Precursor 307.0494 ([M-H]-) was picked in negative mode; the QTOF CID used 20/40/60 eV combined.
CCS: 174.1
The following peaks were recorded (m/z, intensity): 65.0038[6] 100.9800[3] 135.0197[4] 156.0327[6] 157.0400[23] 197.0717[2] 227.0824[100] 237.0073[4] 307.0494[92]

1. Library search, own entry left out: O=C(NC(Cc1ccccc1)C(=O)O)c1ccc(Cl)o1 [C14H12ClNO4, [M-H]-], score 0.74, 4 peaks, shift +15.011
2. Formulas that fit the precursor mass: C14H13ClN2O4 (+0.9 ppm), C9H16ClF3N2O2S (-2.1 ppm), C9H13ClF4N2O3 (+5.2 ppm), C10H9ClN8O2 (+9.7 ppm); 78 CHNOPSFCl formulas within 10 ppm
3. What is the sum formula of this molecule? C14H13ClN2O4
4. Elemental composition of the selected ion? C14H12ClN2O4-
5. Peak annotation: 227.0824 C13H11N2O2-; 157.0400 C9H5N2O-; 65.0038 C4HO-
6. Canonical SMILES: O1CCC(Oc2cc(NC(=O)c3ccoc3Cl)ccn2)C1
